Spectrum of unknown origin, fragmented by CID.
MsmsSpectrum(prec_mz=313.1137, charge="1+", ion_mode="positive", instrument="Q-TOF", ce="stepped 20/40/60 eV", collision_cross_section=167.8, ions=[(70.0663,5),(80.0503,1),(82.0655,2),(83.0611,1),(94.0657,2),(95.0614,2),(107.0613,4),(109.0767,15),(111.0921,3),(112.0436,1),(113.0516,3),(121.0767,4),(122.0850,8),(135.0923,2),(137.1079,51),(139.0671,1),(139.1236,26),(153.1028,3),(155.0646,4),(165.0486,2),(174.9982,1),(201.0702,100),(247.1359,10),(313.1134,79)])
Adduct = [M+H]+
Formula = C13H17FN4O2S
Smiles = CCc1nn(C)c(CC)c1S(=O)(=O)Nc1ncccc1F
